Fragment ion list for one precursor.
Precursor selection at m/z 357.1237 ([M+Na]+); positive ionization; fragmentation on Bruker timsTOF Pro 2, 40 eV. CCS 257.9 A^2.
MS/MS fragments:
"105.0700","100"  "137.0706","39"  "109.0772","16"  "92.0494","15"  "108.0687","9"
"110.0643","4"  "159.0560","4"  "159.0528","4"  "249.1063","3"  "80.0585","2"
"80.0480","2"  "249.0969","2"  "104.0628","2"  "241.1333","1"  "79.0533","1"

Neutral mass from [M+Na]+: 357.1237 - 22.9892 = 334.1345 Da.
Mass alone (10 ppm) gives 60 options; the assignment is C17H22N2O3S, error -1.9 ppm, RDBE 8.
Working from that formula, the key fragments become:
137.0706 C7H9N2O+, loss of C10H13NaO2S
109.0772 C6H9N2+, loss of C11H13NaO3S
108.0687 C6H8N2+, loss of C11H14NaO3S
105.0700 C8H9+, loss of C9H13N2NaO3S
92.0494 C6H6N+, loss of C11H16NNaO3S
Substructures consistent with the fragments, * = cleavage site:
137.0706 *Nc1ccc(N*)c(OC)c1
105.0700 *C(C)c1ccccc1
Top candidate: N-{2-methoxy-4-[(1-phenylethyl)amino]phenyl}ethane-1-sulfonamide, C17H22N2O3S, SMILES S(=O)(=O)(CC)Nc1ccc(NC(C)c2ccccc2)cc1OC
